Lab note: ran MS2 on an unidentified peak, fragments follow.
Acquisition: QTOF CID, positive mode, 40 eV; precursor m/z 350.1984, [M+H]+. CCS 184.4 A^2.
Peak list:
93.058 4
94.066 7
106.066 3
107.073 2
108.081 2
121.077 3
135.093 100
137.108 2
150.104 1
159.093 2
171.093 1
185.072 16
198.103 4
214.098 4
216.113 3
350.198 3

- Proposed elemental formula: C20H23N5O
- Key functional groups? amide, benzene ring, pyridine, pyrazole
- SMILES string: Cc1cc(C(=O)N(C)Cc2ccc(N(C)C)nc2)nn1-c1ccccc1
